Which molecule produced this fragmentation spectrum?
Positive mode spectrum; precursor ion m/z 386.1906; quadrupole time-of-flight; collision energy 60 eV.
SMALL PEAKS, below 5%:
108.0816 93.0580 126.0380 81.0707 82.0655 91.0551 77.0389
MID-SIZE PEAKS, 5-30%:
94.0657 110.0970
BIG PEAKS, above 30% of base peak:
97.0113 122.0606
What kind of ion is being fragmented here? [M+H]+. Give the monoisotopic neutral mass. 385.1824. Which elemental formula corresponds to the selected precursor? C21H28N3O2S+. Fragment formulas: 122.0606 C7H8NO+; 110.0970 C7H12N+; 108.0816 C7H10N+; 97.0113 C5H5S+; 94.0657 C6H8N+. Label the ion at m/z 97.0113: C5H5S+. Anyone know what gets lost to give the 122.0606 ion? C14H20N2OS. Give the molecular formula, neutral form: C21H27N3O2S. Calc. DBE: 10. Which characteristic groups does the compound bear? amide, phenol, tertiary amine, pyridine, piperidine, thiophene. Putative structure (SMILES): CC(=O)N(Cc1ccsc1)C1CC12CCN(Cc1nc(C)ccc1O)CC2.
